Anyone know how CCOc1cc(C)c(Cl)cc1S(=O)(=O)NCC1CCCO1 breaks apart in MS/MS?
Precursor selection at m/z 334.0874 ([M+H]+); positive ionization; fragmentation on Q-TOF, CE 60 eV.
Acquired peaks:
x=77.0386 y=100
x=91.0542 y=16
x=97.0108 y=71
x=98.9997 y=44
x=108.0031 y=17
x=112.0077 y=100
x=113.0151 y=49
x=126.0135 y=24
x=160.9831 y=45
CCS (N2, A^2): 173.3
